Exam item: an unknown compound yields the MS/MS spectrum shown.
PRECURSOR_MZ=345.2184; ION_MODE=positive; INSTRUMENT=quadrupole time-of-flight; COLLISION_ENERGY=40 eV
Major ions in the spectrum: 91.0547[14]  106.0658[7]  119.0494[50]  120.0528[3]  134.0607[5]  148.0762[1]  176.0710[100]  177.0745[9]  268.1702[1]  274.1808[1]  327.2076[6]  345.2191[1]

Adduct [M+H]+ -> M = 345.2184 - 1.0073 = 344.2111 Da
The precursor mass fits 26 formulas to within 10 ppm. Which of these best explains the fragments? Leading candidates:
C13H28N8OS +1.3 ppm, 39%
C20H28N2O3 +3.3 ppm, 90%
C14H29N6O2P +6.3 ppm, 40%
C13H25FN8O2 +7.8 ppm, 37%
Formula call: C20H28N2O3 | +3.3 ppm | RDBE 8
Fragment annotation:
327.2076 C20H27N2O2+, loss of water (H2O)
176.0710 C10H10NO2+, loss of C10H19NO
134.0607 C8H8NO+, loss of C12H21NO2
119.0494 C8H7O+, loss of C12H22N2O2
106.0658 C7H8N+, loss of C13H21NO3
91.0547 C7H7+, loss of C13H22N2O3; benzyl/tropylium
Matched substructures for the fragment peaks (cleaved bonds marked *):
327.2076 *C1CCC2(CC1)CCN(C(=O)c1cccc(CNC(C)=O)c1)CC2
176.0710 *C(=O)c1cccc(CNC(C)=O)c1
119.0494 *Cc1cccc(C(*)=O)c1
106.0658 *NCc1cccc(*)c1
Record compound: N-[(3-{9-hydroxy-3-azaspiro[5.5]undecane-3-carbonyl}phenyl)methyl]acetamide [C20H28N2O3] CC(=O)NCc1cccc(C(=O)N2CCC3(CCC(O)CC3)CC2)c1
